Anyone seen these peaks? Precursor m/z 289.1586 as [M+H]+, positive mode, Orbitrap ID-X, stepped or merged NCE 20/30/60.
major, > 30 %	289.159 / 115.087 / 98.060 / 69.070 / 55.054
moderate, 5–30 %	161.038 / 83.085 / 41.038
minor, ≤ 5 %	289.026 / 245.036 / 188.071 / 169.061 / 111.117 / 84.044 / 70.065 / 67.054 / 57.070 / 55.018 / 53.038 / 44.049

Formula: C13H24N2O3S
Smiles: C1CCCC(CCS(=O)(=O)NCC2CNC(=O)C2)C1
